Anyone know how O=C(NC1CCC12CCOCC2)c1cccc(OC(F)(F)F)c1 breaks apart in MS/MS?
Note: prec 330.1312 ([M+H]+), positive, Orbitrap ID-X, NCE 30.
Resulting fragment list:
BIG PEAKS (above 30% of base peak): 81.070 [C6H9+] 79.054 [C6H7+]. MID-SIZE PEAKS (5-30%): 189.016 [C8H4F3O2+] 125.096 [C8H13O+] 107.085 [C8H11+] 206.042 [C8H7F3NO2+] 330.131 [C16H19F3NO3+] 55.054 [C4H7+] 95.085 [C7H11+] 43.018 [C2H3O+]. SMALL PEAKS (below 5%): 83.049 [C5H7O+].
